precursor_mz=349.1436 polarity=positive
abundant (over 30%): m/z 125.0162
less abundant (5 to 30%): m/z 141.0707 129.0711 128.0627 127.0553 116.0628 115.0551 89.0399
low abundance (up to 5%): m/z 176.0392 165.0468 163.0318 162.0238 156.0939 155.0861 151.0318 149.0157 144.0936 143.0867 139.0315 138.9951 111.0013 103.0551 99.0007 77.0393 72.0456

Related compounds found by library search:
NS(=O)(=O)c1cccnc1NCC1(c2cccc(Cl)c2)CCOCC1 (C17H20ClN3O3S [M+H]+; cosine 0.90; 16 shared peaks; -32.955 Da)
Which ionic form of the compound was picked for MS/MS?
[M+H]+
Which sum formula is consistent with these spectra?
C17H21ClN4O2
Key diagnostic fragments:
125.0162 = chlorobenzyl
Enter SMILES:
C(Cn1ccnn1)C(=O)NCC1(c2cccc(Cl)c2)CCOCC1
State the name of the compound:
N-{[4-(3-chlorophenyl)oxan-4-yl]methyl}-3-(1H-1,2,3-triazol-1-yl)propanamide
Which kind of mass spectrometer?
Bruker timsTOF Pro 2
Which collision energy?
60 eV
CCS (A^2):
179.0
